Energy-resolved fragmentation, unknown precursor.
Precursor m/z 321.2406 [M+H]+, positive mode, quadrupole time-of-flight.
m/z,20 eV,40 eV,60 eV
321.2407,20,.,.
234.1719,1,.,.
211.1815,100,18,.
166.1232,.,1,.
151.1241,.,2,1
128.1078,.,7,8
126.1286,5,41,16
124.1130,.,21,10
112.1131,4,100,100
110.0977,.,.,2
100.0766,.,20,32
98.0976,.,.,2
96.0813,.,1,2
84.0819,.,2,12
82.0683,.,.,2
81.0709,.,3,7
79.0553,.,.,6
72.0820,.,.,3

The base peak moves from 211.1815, C12H23N2O+, at the lowest energy to 112.1131, C7H14N+, at the highest.
FRAGMENTS: 211.1815 C12H23N2O+; 126.1286 C8H16N+; 124.1130 C8H14N+; 112.1131 C7H14N+; 100.0766 C5H10NO+; 84.0819 C5H10N+
FORMULA: C16H28N6O
SMILES: O1CCN(CC2CCCCN2C(C)c2nnnn2C2CC2)CC1
